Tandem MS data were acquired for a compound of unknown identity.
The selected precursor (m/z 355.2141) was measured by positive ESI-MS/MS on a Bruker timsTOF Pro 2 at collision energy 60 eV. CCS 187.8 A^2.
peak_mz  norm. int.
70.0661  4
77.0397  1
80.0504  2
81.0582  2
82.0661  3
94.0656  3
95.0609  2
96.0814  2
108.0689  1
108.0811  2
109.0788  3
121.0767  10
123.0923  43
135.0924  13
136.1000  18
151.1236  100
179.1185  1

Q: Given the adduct [M+H]+, what is the neutral mass? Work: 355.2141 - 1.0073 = 354.2068 Da.
Formula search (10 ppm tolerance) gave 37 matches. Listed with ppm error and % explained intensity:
C18H31N2O3P -1.1 ppm, 100%
C20H26N4O2 +3.5 ppm, 98%
C25H26N2 -7.8 ppm, 98%
Equally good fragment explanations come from C20H26N4O2 and C18H31N2O3P. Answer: C20H26N4O2, with +3.5 ppm error and RDBE 10.
Formulas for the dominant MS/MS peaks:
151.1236 C9H15N2+, loss of C11H12N2O2
136.1000 C8H12N2+, loss of C12H15N2O2
135.0924 C8H11N2+, loss of C12H16N2O2
123.0923 C7H11N2+, loss of C13H16N2O2
121.0767 C7H9N2+, loss of C13H18N2O2
94.0656 C6H8N+, loss of C14H19N3O2
70.0661 C4H8N+, loss of C16H19N3O2
Fragment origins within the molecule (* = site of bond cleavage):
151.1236 *Cc1c(CC)nn(C)c1CC
136.1000 *c1c(CC)nn(C)c1CC
135.0924 *c1c(CC)nn(C)c1CC
94.0656 *Nc1ccccc1*
Output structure CCc1nn(C)c(CC)c1CC(=O)N1CC(C)C(=O)Nc2ccccc21, formula C20H26N4O2.
